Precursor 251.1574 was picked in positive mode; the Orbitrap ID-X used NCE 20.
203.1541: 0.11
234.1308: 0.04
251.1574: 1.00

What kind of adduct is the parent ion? [M+H]+
Which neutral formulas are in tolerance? C13H24ClFO (+0.6 ppm), C14H22N2S (-1.0 ppm), C12H24FO2P (+1.3 ppm), C11H20F2N2O2 (+3.4 ppm)
Which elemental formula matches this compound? C14H22N2S
Product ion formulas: 234.1308 C14H20NS+, 203.1541 C13H19N2+
Degrees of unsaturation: 5
Give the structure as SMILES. CSC1=NC2(CCCCC2)C2=C(CCCC2)N1
